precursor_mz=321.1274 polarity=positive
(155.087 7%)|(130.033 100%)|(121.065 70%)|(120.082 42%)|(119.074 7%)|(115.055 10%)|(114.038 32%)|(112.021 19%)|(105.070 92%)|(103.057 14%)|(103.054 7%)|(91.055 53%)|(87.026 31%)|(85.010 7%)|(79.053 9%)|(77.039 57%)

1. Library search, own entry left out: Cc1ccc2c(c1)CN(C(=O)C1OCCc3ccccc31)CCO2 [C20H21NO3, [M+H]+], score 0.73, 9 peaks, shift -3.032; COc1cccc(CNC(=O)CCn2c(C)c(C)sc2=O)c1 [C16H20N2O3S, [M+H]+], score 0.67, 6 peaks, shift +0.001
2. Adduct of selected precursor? [M+H]+
3. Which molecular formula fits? C16H20N2O3S
4. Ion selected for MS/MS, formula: C16H21N2O3S+
5. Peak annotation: 130.033 C5H8NOS+, 121.065 C8H9O+, 105.070 C8H9+
6. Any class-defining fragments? 91.055 = benzyl/tropylium; 77.039 = phenyl
7. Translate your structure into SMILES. Cc1sc(=O)n(CCC(=O)NCc2cccc(CO)c2)c1C
8. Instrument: Bruker timsTOF Pro 2
9. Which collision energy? 60 eV
10. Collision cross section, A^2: 175.0
